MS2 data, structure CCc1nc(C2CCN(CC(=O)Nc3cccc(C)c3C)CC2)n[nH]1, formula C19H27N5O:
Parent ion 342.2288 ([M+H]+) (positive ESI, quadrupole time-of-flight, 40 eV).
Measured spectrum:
- 96.081(23.4) (C6H10N+)
- 150.103(75.8) (C8H12N3+)
- 193.145(100.0) (C10H17N4+)
